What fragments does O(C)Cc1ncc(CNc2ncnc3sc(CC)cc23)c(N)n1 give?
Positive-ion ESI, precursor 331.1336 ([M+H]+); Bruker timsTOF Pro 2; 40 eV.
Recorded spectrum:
BEGIN PEAKS
81.0453; I=1.000
180.0594; I=0.832 (C8H10N3S+)
152.0822; I=0.328 (C7H10N3O+)
163.0327; I=0.215 (C8H7N2S+)
243.0706; I=0.130
122.0715; I=0.096 (C6H8N3+)
259.0888; I=0.081
95.0611; I=0.069 (C5H7N2+)
258.0816; I=0.066 (C12H12N5S+)
137.0586; I=0.062
110.0718; I=0.060 (C5H8N3+)
99.0560; I=0.055
120.0559; I=0.055 (C6H6N3+)
282.0817; I=0.050 (C14H12N5S+)
121.0642; I=0.049
93.0453; I=0.043 (C5H5N2+)
END PEAKS
Collision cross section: 182.9
